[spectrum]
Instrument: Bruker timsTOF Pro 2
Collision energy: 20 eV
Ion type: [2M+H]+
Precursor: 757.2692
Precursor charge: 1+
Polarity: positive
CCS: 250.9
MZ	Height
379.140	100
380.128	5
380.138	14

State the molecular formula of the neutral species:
C18H17F3N4O2
Hydrogen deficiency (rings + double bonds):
11
